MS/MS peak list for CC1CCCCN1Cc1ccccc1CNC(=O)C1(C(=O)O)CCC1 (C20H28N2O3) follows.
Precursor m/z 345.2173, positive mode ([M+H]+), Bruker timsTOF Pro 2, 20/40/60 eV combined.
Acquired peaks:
93.0703: 9; 118.0658: 12; 120.0813: 55; 146.0607: 9; 202.1235: 9; 202.1599: 11; 301.2284: 36; 345.2184: 100
